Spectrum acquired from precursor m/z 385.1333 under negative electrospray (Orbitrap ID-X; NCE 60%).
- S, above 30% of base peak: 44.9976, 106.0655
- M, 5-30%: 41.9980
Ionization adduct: [M+HCOO]-. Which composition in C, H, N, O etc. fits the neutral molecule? C18H20N4OS. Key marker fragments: 41.9980 = cyanate. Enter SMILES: c1ccc(C)c(NC(=O)NCCc2nc(-c3cccs3)cn2C)c1.
